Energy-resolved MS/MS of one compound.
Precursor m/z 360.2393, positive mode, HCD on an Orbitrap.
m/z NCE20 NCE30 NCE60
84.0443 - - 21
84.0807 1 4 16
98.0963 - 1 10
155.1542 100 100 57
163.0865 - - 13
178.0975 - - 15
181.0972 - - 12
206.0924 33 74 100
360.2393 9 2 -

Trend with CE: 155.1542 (C9H19N2+) dominant early, 206.0924 (C10H12N3O2+) dominant late.
Question: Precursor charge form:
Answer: [M+H]+
Question: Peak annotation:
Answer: 206.0924 C10H12N3O2+; 178.0975 C9H12N3O+; 163.0865 C9H11N2O+; 155.1542 C9H19N2+; 84.0807 C5H10N+; 84.0443 C4H6NO+
Question: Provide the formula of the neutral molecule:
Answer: C19H29N5O2
Question: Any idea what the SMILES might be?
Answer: CCN1CCC2CCC(C1)N2C(=O)Nc1ccc(N2CCOCC2)cn1
